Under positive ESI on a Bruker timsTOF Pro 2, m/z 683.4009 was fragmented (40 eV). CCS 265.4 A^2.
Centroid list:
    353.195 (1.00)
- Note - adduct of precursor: [2M+Na]+
- What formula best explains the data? C18H26N4O2
- Peak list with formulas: 353.195 C18H26N4NaO2+
